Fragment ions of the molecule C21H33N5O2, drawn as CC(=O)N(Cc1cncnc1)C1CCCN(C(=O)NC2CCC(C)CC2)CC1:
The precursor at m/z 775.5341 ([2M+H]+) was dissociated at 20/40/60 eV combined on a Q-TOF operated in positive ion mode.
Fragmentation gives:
98.097:8[C6H12N+] 233.141:2[C12H17N4O+] 249.172:64[C13H21N4O+] 275.151:32[C14H19N4O2+] 388.273:100[C21H34N5O2+]
Ion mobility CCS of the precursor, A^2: 282.2
